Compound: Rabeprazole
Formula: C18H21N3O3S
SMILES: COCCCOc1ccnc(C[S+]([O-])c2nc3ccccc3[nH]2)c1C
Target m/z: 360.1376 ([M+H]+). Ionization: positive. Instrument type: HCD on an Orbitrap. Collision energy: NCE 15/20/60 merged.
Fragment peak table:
MZ: 45.033 73.065 95.073 107.073 119.060 122.060 123.068 124.076 135.104 136.076 150.091 152.016 153.024 195.125 210.112 242.084
I(rel): 11.5 4.1 2.7 14.0 2.7 4.5 8.8 9.8 2.7 10.8 47.2 9.8 2.4 47.2 2.9 100.0
